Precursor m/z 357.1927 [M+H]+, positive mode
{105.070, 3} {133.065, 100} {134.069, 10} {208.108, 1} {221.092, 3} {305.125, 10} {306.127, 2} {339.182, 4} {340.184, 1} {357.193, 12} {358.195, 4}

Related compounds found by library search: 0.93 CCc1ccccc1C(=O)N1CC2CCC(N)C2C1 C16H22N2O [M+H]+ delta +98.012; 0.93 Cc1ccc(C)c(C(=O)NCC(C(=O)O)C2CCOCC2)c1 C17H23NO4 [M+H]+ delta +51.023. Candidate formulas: C11H26ClFN8O2 (+0.8 ppm), C19H24N4O3 (+1.6 ppm), C12H21FN10O2 (+6.0 ppm), C16H30F2O4S (+6.0 ppm), C15H20N10O (+9.2 ppm); 52 CHNOPSFCl formulas within 10 ppm. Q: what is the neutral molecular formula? C19H24N4O3. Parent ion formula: C19H25N4O3+. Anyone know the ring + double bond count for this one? 10. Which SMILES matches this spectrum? Cc1noc(CN2CCCCC(NC(=O)c3cccc(C)c3C)C2=O)n1. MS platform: Bruker timsTOF Pro 2. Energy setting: 20 eV. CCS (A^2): 185.2.
